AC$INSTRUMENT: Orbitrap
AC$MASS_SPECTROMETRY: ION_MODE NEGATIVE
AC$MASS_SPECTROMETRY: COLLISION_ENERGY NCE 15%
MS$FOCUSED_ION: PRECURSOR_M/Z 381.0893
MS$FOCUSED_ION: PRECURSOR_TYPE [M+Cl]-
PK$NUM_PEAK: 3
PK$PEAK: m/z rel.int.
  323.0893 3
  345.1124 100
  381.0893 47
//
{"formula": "C17H19ClN4O2", "fragments": "345.1124 C17H18ClN4O2-", "smiles": "Cc1nccc(NC2COCCC2NC(=O)c2ccc(Cl)cc2)n1"}
